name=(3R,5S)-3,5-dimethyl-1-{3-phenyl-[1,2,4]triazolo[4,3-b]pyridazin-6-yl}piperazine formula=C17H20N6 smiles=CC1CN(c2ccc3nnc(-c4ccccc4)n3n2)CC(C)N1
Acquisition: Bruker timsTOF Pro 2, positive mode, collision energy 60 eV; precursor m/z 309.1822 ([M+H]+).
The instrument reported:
mass/charge,Height (%),Annotation
77.0395,44,C6H5+
79.0296,13,
80.0505,16,C5H6N+
83.0611,23,C4H7N2+
84.0815,15,C5H10N+
92.0497,14,
94.0408,11,
94.0657,12,C6H8N+
104.0502,100,
113.1074,10,C6H13N2+
115.0542,11,
119.0609,60,
121.0771,13,
123.0930,87,
137.1081,10,
148.0876,11,
168.0681,16,
197.0832,67,C11H9N4+
224.0939,18,C12H10N5+
